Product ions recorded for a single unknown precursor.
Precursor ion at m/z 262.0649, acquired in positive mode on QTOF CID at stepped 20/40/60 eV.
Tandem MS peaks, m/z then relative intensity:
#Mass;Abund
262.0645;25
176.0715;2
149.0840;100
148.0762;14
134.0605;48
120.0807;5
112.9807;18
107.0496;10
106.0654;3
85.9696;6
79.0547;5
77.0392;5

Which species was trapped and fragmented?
[M+H]+
What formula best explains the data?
C12H11N3O2S
Deduced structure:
Cc1ccc2c(c1)OCCN2C(=O)c1cnsn1
